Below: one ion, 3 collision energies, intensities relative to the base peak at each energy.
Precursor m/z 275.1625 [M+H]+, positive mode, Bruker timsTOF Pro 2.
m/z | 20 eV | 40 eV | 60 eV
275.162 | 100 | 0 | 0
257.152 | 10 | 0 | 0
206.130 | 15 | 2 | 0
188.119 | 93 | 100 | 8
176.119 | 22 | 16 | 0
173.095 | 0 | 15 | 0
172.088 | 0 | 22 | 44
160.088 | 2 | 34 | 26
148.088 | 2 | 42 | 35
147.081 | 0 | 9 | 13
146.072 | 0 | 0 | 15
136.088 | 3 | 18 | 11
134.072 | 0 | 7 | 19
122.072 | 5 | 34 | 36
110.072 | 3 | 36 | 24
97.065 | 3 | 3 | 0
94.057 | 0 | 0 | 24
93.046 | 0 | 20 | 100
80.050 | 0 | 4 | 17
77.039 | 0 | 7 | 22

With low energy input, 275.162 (C13H19N6O+) is the prominent product ion; with high energy input, 93.046 (C5H5N2+) is.
Fragments: 257.152 C13H17N6+, 206.130 C11H16N3O+, 188.119 C11H14N3+, 176.119 C10H14N3+, 172.088 C10H10N3+, 160.088 C9H10N3+, 148.088 C8H10N3+, 146.072 C8H8N3+
Formula: C13H18N6O
Smiles: Cc1ccnc(N2CCCC(O)(Cn3ccnn3)C2)n1
Name: 1-(4-methylpyrimidin-2-yl)-3-[(1H-1,2,3-triazol-1-yl)methyl]piperidin-3-ol
